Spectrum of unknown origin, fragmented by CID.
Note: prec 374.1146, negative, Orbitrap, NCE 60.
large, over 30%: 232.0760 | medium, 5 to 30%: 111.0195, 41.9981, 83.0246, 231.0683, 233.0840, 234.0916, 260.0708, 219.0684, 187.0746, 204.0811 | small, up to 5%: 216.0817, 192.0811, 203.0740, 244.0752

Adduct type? [M-H]-. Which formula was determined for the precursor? C21H16N3O4-. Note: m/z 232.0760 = C16H10NO-. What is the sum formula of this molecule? C21H17N3O4. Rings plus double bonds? 15. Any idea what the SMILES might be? O=C1NCC(=O)N2C1Cc1c([nH]c3ccccc13)C2c1ccc2c(c1)OCO2. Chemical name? Nortadalafil.
